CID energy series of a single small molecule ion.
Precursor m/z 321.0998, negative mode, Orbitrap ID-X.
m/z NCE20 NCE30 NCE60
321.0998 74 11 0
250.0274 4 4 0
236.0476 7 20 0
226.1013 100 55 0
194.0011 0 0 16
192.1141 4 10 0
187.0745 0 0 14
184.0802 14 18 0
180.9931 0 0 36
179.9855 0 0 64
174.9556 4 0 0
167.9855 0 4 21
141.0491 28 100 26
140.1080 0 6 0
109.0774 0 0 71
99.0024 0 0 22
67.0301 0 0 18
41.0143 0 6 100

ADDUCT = [M-H]-
FORMULA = C12H17F3N4OS
SMILES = CCCNC(=O)C1CCCN(c2nc(C(F)(F)F)ns2)C1
